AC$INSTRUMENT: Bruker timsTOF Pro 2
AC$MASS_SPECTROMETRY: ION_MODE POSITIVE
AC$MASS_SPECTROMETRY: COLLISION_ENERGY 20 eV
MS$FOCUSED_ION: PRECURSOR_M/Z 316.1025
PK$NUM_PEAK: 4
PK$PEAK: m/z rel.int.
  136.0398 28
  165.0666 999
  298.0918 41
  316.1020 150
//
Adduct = [M+H]+
Formula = C12H12F3N5O2
Precursor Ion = C12H13F3N5O2+
Fragments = 298.0918 C12H11F3N5O+; 165.0666 C8H9N2O2+
Smiles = Cc1nn(C)c(=O)c(C(=O)Nc2cc(C(F)(F)F)n[nH]2)c1C
